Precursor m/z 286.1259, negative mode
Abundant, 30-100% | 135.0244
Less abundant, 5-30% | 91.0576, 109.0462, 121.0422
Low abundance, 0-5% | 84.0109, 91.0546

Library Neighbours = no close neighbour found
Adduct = [M-H]-
Candidate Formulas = C9H20ClF2N5O (+2.5 ppm), C17H18FNO2 (+3.6 ppm), C12H16F3N5 (-9.1 ppm); 23 CHNOPSFCl formulas within 10 ppm
Formula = C17H18FNO2
Precursor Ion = C17H17FNO2-
Fragments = 109.0462 C7H6F-, 91.0546 C7H7-, 84.0109 C3H2NO2-
Rdbe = 9
Smiles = O=C(Cc1ccc(F)cc1)NCC(O)Cc1ccccc1
Instrument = Bruker timsTOF Pro 2
Collision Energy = 60 eV
Ccs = 170.8
